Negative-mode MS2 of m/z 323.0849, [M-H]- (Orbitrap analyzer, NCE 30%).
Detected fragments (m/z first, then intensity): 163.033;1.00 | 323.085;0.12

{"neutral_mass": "324.0932", "formula": "C18H16N2O2S", "rdbe": "12", "smiles": "Cc1ccc2nc(NC(=O)Cc3ccc4c(c3)CCO4)sc2c1", "name": "2-(2,3-Dihydrobenzofuran-5-yl)-N-(6-methylbenzo[d]thiazol-2-yl)acetamide"}
